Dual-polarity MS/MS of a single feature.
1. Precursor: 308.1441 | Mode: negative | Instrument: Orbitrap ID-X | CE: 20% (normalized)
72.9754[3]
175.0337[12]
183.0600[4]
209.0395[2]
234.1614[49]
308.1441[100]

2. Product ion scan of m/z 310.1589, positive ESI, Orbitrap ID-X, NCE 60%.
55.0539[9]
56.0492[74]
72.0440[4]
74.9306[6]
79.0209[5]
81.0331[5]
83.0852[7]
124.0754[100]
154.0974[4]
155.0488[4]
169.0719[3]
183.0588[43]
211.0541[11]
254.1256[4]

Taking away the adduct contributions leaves 309.1514 from 308.1441 as [M-H]-; 309.1516 from 310.1589 as [M+H]+.
{"formula": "C15H23N3O2S", "fragments": "from the [M+H]+ precursor, 211.0541 C9H11N2O2S+; 183.0588 C8H11N2OS+; 124.0754 C7H10NO+; 56.0492 C3H6N+; 55.0539 C4H7+", "smiles": "CCc1c(C)[nH]c(SCC(=O)NC2CCCCC2)nc1=O"}
